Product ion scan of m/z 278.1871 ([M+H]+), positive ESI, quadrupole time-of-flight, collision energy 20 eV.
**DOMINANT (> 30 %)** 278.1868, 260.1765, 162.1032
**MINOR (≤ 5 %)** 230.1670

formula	C15H23N3O2
fragments	260.1765 C15H22N3O+, 162.1032 C9H12N3+
neutral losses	H2O (water) to 260.1765
smiles	C1CC(C)(O)C(C2CCCN2c2nccc(C)n2)CO1
